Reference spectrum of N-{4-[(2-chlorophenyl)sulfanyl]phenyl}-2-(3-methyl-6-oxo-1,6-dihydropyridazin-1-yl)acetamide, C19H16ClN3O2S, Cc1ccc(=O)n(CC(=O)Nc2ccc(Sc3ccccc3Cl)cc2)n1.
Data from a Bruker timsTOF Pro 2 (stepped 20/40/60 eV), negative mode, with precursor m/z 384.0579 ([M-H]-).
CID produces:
| m/z | rel. int. | ion |
|---|---|---|
| 95.0382 | 65 |  |
| 96.0455 | 21 |  |
| 123.0565 | 100 | C6H7N2O- |
| 384.0581 | 47 | C19H15ClN3O2S- |
Collision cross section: 199.6
